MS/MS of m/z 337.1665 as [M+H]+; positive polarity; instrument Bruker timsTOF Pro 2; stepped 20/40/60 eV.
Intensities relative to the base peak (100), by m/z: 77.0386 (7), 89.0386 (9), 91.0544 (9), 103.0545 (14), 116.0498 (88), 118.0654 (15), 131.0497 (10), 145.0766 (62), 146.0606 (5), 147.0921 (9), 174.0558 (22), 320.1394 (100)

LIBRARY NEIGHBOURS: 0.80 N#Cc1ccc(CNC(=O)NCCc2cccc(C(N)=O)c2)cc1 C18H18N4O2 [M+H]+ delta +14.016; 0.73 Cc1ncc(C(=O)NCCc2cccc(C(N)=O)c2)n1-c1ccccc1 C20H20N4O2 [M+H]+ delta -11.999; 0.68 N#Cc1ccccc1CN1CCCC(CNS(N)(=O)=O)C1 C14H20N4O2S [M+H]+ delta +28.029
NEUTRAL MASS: 336.1586
FORMULA: C19H20N4O2
PRECURSOR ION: C19H21N4O2+
FRAGMENTS: 320.1394 C19H18N3O2+; 145.0766 C9H9N2+; 116.0498 C8H6N+
NEUTRAL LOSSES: H3N (ammonia) to 320.1394
GROUPS: amide, nitrile, urea, benzene ring
NAME: 3-[2-({[(3-cyanophenyl)methyl](methyl)carbamoyl}amino)ethyl]benzamide
SMILES: CN(Cc1cccc(C#N)c1)C(=O)NCCc1cccc(C(N)=O)c1
